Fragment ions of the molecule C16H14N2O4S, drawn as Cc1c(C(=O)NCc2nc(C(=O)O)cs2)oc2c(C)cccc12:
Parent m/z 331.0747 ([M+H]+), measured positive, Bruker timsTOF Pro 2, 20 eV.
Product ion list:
141.997 4
166.992 4
173.060 100
185.003 6
295.055 2
313.064 20
331.075 20
